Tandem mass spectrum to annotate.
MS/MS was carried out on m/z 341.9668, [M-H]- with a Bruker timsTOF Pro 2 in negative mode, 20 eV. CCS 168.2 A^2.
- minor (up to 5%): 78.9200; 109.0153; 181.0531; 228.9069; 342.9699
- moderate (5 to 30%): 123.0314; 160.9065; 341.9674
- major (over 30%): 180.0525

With [M-H]- as the ion type, we get M = 341.9668 + 1.0073 = 342.9741.
Allowing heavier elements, C10H10BrN5O2S fits at +0.6 ppm (RDBE 8).
The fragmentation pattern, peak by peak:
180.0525 C6H6N5O2-, loss of C4H3BrS
160.9065 C4H2BrS-, loss of C6H7N5O2
123.0314 C4H3N4O-, loss of C6H6BrNOS
Pieces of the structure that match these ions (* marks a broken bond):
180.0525 *C(=O)Nc1ncn(CC(=O)NC)n1
160.9065 *c1ccc(Br)s1
Final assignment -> 5-bromo-N-{1-[(methylcarbamoyl)methyl]-1H-1,2,4-triazol-3-yl}thiophene-2-carboxamide, C10H10BrN5O2S, C(=O)(Nc1ncn(CC(=O)NC)n1)c1ccc(Br)s1
